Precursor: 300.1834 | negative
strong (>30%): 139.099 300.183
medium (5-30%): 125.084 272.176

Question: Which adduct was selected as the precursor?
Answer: [M-H]-
Question: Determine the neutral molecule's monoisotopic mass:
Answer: 301.1903
Question: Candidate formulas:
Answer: C16H23N5O (+1.4 ppm), C16H31NS2 (+2.9 ppm), C14H28N3O2P (-4.1 ppm), C15H27NO5 (+5.8 ppm), C13H27N5OS (-9.8 ppm); 10 CHNOPSFCl formulas within 10 ppm
Question: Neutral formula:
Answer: C16H23N5O
Question: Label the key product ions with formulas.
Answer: 139.099 C6H11N4-; 125.084 C5H9N4-
Question: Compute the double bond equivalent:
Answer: 8
Question: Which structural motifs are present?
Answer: amide, benzene ring
Question: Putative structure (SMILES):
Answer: Cc1cc(C)c(NC(=O)Cn2nnnc2C(C)(C)C)c(C)c1
Question: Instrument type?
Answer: Bruker timsTOF Pro 2
Question: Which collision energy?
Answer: 20 eV
Question: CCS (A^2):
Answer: 180.7
